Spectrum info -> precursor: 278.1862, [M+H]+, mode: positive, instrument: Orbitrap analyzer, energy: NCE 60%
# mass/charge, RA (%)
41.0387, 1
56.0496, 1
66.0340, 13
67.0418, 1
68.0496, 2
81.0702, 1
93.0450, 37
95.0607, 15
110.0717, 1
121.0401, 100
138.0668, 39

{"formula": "C15H23N3O2", "fragments": "138.0668 C6H8N3O+, 121.0401 C6H5N2O+, 93.0450 C5H5N2+", "groups": "amide; alcohol; long alkyl chain", "smiles": "C1CCCCCC(CO)(NC(=O)c2ccnnc2C)C1"}
